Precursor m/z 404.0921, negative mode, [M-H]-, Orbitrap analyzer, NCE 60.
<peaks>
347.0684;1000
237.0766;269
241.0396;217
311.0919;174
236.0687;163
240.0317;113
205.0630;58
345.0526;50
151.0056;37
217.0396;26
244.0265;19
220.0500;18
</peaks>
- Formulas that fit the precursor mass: C21H16ClN5O2 (+0.3 ppm), C18H25ClFNO2S2 (-1.4 ppm), C20H20ClNO6 (+3.6 ppm); 91 CHNOPSFCl formulas within 5 ppm
- Anyone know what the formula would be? C21H16ClN5O2
- Annotated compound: 4-{2-[(4-CHLOROPHENYL)AMINO]-1H-1,3-BENZODIAZOLE-5-CARBONYL}-N-METHYLPYRIDINE-2-CARBOXAMIDE
- Translate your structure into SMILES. CNC(=O)c1cc(C(=O)c2ccc3nc(Nc4ccc(Cl)cc4)[nH]c3c2)ccn1
